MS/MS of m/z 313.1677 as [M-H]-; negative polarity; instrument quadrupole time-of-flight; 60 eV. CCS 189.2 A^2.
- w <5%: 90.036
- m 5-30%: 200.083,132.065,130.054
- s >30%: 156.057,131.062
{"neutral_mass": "314.1743", "precursor_ion": "C17H21N4O2-", "fragments": "200.083 C11H10N3O-; 156.057 C9H6N3-; 131.062 C8H7N2-; 130.054 C8H6N2-", "formula": "C17H22N4O2", "rdbe": "9", "groups": "amide; benzene ring; pyrrolidine; pyrazole", "smiles": "Cc1c(C(=O)NC2CCN(C(=O)C(C)C)C2)ccc2[nH]ncc12"}
